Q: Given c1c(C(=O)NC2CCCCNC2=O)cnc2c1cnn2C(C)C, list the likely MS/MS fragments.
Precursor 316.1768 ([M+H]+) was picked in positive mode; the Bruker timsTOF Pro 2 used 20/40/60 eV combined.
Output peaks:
data:
  84.0813: 222
  118.0406: 272
  136.0513: 20
  146.0359: 633
  163.0621: 48
  188.0829: 1000
  274.1306: 35
  298.1671: 77
  316.1779: 459
